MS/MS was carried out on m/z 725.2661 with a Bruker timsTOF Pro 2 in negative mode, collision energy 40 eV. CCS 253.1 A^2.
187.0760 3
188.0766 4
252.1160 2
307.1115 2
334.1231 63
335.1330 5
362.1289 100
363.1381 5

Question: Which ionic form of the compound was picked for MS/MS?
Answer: [2M-H]-
Question: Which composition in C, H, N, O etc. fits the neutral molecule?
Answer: C16H21N5O3S
Question: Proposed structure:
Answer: n1ncn(CC(=O)Nc2cccc(CS(=O)(=O)C3CCCCC3)c2)n1
